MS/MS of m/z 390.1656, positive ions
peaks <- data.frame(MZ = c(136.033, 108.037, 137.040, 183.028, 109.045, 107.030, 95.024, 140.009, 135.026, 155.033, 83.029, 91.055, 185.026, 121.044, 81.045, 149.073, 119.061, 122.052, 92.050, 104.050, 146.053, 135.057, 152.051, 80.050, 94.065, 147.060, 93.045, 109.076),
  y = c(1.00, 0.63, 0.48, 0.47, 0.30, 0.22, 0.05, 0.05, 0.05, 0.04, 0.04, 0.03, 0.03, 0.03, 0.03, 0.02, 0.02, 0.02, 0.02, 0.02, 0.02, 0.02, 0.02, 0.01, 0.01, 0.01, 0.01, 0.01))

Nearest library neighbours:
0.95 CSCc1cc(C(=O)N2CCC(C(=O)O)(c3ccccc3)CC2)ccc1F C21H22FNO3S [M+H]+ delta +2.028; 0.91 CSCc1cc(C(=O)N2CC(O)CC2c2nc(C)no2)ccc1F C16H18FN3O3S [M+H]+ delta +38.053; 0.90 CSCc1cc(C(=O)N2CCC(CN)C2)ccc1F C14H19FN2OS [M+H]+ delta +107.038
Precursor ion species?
[M+H]+
Which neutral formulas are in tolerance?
C20H24FN3O2S (+2.6 ppm), C13H32N3O4PS2 (+2.9 ppm), C12H25F2N5O5S (+10.0 ppm); 105 CHNOPSFCl formulas within 10 ppm
Give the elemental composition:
C20H24FN3O2S
Annotated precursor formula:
C20H25FN3O2S+
What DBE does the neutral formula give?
10
What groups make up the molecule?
amide, thioether, benzene ring, pyrazole, aryl fluoride
What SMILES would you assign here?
CSCc1cc(C(=O)NC2CCOC2c2cnn(CC3CC3)c2)ccc1F
Instrument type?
Bruker timsTOF Pro 2
CE:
60 eV
Collision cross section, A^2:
204.2
